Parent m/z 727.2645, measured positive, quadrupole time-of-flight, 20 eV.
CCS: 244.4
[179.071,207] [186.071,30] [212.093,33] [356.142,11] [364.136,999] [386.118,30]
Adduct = [2M+H]+
Neutral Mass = 363.1282
Formula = C19H19F2NO4
Groups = carboxylic acid, amide, benzene ring, aryl fluoride
Smiles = CC(NC(=O)C(C)c1c(F)cccc1F)c1ccc(OCC(=O)O)cc1
